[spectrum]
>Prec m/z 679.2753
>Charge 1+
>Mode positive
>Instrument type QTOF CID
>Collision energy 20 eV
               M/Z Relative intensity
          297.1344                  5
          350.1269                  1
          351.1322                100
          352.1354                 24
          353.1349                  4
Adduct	[2M+Na]+
Neutral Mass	328.1423
Formula	C18H20N2O4
Precursor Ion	C36H40N4NaO8+
Fragments	351.1322 C18H20N2NaO4+
